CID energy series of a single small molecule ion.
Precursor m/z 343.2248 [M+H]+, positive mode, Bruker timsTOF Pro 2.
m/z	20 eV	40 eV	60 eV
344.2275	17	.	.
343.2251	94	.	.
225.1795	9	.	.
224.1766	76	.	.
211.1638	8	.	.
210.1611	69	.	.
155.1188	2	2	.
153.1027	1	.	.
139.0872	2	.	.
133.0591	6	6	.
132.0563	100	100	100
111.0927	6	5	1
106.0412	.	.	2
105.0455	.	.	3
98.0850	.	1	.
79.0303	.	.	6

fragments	224.1766 C12H22N3O+, 210.1611 C11H20N3O+, 132.0563 C7H6N3+
formula	C18H26N6O
smiles	O=C(CN1CCCN(Cc2cnc3cnccn23)CC1)N1CCCC1
